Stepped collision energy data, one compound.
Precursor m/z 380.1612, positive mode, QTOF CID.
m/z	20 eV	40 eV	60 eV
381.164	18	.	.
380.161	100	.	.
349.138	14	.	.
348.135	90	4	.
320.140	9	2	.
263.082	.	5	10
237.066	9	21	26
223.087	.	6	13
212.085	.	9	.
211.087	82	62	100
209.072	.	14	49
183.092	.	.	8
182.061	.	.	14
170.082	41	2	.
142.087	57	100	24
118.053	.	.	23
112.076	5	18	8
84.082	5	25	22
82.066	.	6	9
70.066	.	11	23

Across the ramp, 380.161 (C21H22N3O4+) is the base peak at the low end and 211.087 (C13H11N2O+) at the high end.
- Precursor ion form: [M+H]+
- Fragment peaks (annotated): 348.135 C20H18N3O3+; 237.066 C14H9N2O2+; 223.087 C14H11N2O+; 211.087 C13H11N2O+; 209.072 C13H9N2O+; 182.061 C12H8NO+; 170.082 C8H12NO3+; 142.087 C7H12NO2+
- What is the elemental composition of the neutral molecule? C21H21N3O4
- Best-matching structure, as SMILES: COC(=O)N1CCCC(C(=O)Nc2ccc(-c3nc4ccccc4o3)cc2)C1
